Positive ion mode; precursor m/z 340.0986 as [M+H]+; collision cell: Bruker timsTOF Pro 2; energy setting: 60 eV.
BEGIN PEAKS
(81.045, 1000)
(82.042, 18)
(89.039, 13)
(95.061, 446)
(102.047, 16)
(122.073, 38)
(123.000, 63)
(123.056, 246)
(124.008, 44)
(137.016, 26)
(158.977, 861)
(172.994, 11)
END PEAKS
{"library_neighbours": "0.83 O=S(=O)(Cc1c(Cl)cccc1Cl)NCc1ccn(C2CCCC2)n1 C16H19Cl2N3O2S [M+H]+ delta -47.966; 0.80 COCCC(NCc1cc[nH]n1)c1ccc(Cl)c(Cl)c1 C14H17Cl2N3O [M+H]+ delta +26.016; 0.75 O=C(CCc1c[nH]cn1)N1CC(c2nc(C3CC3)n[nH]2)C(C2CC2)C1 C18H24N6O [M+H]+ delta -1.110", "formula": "C16H19Cl2N3O", "fragments": "158.977 C7H5Cl2+, 95.061 C5H7N2+, 81.045 C4H5N2+", "smiles": "CC(C)(Cc1ccc(Cl)cc1Cl)NC(=O)CCc1c[nH]cn1"}
